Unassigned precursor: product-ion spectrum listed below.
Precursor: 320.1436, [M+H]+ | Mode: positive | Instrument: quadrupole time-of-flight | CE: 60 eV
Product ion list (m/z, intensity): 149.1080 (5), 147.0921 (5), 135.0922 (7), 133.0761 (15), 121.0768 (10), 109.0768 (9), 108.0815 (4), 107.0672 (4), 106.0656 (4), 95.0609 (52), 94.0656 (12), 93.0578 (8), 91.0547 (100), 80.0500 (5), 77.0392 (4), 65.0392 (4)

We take [M+H]+, so the intact neutral weighs 320.1436 - 1.0073 = 319.1363 Da.
10 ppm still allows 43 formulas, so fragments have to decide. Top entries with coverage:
C14H15F2N7 +2.0 ppm, 100%
C16H21N3O2S +2.7 ppm, 98%
C13H17N7O3 -9.3 ppm, 100%
Candidates C16H21N3O2S and C14H15F2N7 explain the spectrum equally; C16H21N3O2S is correct (+2.7 ppm, RDBE 8).
My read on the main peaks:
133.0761 C8H9N2+, loss of C8H13NO2S
121.0768 C7H9N2+, loss of C9H13NO2S
109.0768 C6H9N2+, loss of C10H13NO2S
95.0609 C5H7N2+, loss of C11H15NO2S
94.0656 C6H8N+, loss of C10H14N2O2S
93.0578 C6H7N+, loss of C10H15N2O2S
91.0547 C7H7+, loss of C9H15N3O2S
Putative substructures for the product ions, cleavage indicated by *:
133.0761 *CCCC(*)c1cc(C)n[nH]1
121.0768 *CCC(*)c1cc(C)n[nH]1
109.0768 *CC(*)c1cc(C)n[nH]1
95.0609 *C(*)c1cc(C)n[nH]1
Compound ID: 2-(3-methyl-1H-pyrazol-5-yl)-1-(4-methylbenzenesulfonyl)piperidine; molecular formula C16H21N3O2S; SMILES c1(C)ccc(S(=O)(=O)N2CCCCC2c2cc(C)n[nH]2)cc1
